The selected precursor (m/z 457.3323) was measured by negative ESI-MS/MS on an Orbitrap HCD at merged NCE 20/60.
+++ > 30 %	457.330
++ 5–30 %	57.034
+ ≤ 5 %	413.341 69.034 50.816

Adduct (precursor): [M-H]-. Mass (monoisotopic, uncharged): 458.3396. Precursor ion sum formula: C29H45O4-. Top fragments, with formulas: 413.341 C28H45O2-; 69.034 C4H5O-; 57.034 C3H5O-. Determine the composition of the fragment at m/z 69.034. C4H5O-. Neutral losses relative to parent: CO2 (carbon dioxide) to 413.341. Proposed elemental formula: C29H46O4. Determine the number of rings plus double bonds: 7. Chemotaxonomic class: Steroids and steroid derivatives / Oxosteroids. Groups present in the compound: carboxylic acid, ketone, alcohol, steroid-type tetracycle. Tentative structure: CC(=O)C1CCC2(C(=O)O)CCC3(C)C(CCC4C5(C)CCC(O)C(C)(C)C5CCC43C)C12. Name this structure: Platanic acid.
